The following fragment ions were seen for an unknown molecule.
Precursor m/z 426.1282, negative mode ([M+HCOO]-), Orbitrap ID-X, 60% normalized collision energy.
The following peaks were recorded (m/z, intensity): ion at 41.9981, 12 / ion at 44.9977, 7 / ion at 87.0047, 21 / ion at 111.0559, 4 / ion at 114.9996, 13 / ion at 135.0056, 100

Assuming [M+HCOO]-, what neutral mass results? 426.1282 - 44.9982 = 381.1300 Da.
60 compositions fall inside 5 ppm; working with C18H18F3N3O3 (-0.1 ppm; RDBE 10).
Fragments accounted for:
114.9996 C5HF2O-, loss of C14H18FN3O4
111.0559 C5H7N2O-, loss of C14H12F3NO4
87.0047 C4HF2-, loss of C15H18FN3O5
41.9981 CNO-, loss of C18H19F3N2O4; cyanate
All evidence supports C18H18F3N3O3 with the connectivity Cc1ccc(NC(=O)N2CCN(C(=O)c3ccoc3C(F)(F)F)CC2)cc1.
